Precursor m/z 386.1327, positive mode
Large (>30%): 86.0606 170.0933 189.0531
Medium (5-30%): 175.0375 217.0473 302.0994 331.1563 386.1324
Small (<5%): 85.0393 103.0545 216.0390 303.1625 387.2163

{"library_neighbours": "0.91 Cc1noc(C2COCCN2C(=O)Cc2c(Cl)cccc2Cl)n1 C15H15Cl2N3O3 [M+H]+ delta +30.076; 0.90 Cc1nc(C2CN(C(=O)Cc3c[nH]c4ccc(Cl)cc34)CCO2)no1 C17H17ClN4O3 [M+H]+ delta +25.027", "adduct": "[M+H]+", "neutral_mass": "385.1249", "formula": "C17H18F3N3O4", "smiles": "Cc1noc(C2COCCN2C(=O)CCc2ccccc2OC(F)(F)F)n1", "instrument": "Bruker timsTOF Pro 2", "collision_energy": "20 eV", "ccs": "181.9"}
